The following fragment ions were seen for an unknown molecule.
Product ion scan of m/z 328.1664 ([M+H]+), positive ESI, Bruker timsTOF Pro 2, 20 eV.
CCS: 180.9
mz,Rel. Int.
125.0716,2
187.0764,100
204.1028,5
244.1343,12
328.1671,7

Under [M+H]+, neutral M equals 328.1664 - 1.0073 = 327.1591 Da.
Note: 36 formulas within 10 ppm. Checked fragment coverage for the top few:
C9H23FN7O3P +2.2 ppm, 100%
C18H21N3O3 +2.5 ppm, 100%
C12H22N7O2P +5.7 ppm, 100%
C11H18FN9O2 +7.3 ppm, 100%
C11H26N3O6P +9.8 ppm, 98%
Coverage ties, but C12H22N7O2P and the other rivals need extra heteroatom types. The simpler C18H21N3O3 is right (+2.5 ppm; RDBE 10).
Can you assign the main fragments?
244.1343 C15H18NO2+, loss of C3H4N2O
204.1028 C12H14NO2+, loss of C6H8N2O
187.0764 C12H11O2+, loss of C6H11N3O
Answer: C18H21N3O3, n1c(C)noc1C(C)(C)NC(=O)c1oc2c(C)ccc(C)c2c1C
